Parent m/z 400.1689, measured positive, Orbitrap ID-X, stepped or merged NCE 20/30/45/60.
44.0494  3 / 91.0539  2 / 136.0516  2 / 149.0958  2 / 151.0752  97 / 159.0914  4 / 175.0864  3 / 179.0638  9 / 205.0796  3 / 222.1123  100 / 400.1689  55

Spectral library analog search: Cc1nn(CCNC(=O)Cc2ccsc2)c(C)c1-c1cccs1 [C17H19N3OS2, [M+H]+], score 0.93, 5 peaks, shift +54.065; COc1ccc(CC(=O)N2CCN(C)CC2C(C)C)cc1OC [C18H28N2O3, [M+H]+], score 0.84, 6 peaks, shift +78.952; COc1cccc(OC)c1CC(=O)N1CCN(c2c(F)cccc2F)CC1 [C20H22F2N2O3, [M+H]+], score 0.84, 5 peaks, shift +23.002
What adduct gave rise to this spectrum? [M+H]+
Molecular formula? C21H25N3O3S
Exercise: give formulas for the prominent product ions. 222.1123 C12H16NO3+; 179.0638 C9H11N2S+; 151.0752 C9H11O2+
Anything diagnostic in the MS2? 91.0539 = benzyl/tropylium
Identify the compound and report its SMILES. C(=O)(Cc1ccc(OC)c(OC)c1)NCCn1nc(C)c(-c2ccsc2)c1C
